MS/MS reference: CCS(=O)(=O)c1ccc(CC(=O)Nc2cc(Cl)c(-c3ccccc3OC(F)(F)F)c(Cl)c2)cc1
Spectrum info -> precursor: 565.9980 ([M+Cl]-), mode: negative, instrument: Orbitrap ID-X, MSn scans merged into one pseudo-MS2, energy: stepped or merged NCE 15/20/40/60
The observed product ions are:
106.0421 4
154.0089 100
183.0481 50 C9H11O2S-
185.9987 5
209.0271 2 C10H9O3S-
530.0191 83 C23H17Cl2F3NO4S-
